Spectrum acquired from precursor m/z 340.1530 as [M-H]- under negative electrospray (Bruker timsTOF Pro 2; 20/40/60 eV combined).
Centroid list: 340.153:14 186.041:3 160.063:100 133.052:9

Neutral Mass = 341.1600
Formula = C16H19N7O2
Fragments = 186.041 C8H4N5O-; 160.063 C7H6N5-
Smiles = CCc1noc(CC)c1CNC(=O)Nc1cnn(-c2ncccn2)c1
